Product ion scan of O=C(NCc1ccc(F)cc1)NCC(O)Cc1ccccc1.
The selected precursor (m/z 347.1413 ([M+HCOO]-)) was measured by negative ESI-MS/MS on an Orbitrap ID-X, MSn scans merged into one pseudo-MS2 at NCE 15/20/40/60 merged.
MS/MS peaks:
HIGH, 30-100%: 44.9977
MID, 5-30%: 84.0090 [C3H2NO2-]; 91.0553 [C7H7-]; 209.0723; 283.1243 [C17H16FN2O-]; 301.1347 [C17H18FN2O2-]; 347.1403
LOW, 0-5%: 58.0297 [C2H4NO-]; 95.0303 [C6H4F-]; 132.0818 [C9H10N-]
